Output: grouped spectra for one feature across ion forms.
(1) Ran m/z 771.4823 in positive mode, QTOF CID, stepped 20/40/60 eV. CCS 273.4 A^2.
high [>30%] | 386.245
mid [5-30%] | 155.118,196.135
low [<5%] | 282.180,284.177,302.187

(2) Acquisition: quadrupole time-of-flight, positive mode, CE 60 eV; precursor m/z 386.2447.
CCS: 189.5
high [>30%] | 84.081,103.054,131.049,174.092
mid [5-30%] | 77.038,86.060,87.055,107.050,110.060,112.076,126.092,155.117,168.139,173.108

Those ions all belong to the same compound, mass 385.2375 from 771.4823 as [2M+H]+, 385.2374 from 386.2447 as [M+H]+.
Question: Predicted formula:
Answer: C22H31N3O3
Question: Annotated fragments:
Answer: from the [M+H]+ precursor, 174.092 C11H12NO+, 131.049 C9H7O+, 112.076 C6H10NO+, 103.054 C8H7+, 84.081 C5H10N+
Question: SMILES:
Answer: CC(C)(C)C(=O)N1CCCC(C(=O)N2CCNC(=O)CC2c2ccccc2)C1
